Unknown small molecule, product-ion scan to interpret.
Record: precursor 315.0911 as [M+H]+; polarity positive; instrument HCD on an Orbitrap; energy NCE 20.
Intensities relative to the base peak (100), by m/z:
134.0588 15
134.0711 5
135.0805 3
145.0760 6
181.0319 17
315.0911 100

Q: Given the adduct [M+H]+, what is the neutral mass? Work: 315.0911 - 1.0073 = 314.0838 Da.
Formula: C15H14N4O2S, +0.2 ppm, RDBE 11 (one of 29 candidates at 5 ppm).
Product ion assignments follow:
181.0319 C9H9O2S+, loss of C6H6N4
134.0588 C6H6N4+, loss of C9H9O2S
Assign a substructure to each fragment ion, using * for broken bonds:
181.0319 *S(=O)(=O)c1ccc2c(c1)CCC2
134.0588 *Nc1cccn2cnnc12
Output: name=N-{[1,2,4]TRIAZOLO[4,3-A]PYRIDIN-8-YL}-2,3-DIHYDRO-1H-INDENE-5-SULFONAMIDE; formula=C15H14N4O2S; smiles=C1CCc2cc(S(=O)(=O)Nc3cccn4cnnc34)ccc21
